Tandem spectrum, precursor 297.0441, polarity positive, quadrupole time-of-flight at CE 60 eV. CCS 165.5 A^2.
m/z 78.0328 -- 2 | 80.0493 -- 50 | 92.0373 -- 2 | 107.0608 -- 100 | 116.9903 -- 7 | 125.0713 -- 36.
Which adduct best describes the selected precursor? [M+H]+. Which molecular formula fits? C13H10ClFN2O3. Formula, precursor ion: C13H11ClFN2O3+. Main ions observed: 125.0713 C6H9N2O+; 116.9903 C5H3ClF+; 107.0608 C6H7N2+; 80.0493 C5H6N+. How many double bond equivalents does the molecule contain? 9. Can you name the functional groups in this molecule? amide, phenol, benzene ring, pyridine, aryl fluoride, aryl chloride. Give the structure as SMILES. O=c1[nH]cc(NC(=O)c2cc(F)cc(Cl)c2O)cc1C.
